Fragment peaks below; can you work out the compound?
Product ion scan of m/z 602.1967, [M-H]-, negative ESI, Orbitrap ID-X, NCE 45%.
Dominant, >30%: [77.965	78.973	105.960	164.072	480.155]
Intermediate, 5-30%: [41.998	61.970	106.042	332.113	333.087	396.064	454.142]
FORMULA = C32H33N3O7S
SMILES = O(CC)c1c2c(c(OCC)c3cccnc13)C(=O)N(c1ccc(CS(=O)(=O)NC(=O)Cc3ccccc3OC)cc1C)C2
